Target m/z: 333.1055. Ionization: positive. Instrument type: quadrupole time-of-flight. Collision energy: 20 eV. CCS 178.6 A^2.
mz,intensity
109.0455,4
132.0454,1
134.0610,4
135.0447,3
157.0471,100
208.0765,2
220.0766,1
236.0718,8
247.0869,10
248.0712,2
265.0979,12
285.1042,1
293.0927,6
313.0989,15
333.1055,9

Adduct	[M+H]+
Neutral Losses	FH (hydrogen fluoride) to 313.0989
Formula	C17H14F2N2O3
Groups	amide, benzene ring
Smiles	C(C(=O)NCc1cccc(OC(F)F)c1)c1noc2ccccc12
